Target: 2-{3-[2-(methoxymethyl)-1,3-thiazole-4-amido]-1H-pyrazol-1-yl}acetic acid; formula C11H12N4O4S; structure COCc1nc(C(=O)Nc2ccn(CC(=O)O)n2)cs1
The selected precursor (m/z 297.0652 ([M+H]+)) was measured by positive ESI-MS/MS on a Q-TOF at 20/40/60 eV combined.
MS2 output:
96.056 / 11
156.012 / 100
174.023 / 8
207.035 / 5
237.044 / 5
265.039 / 29
279.056 / 40
297.066 / 36
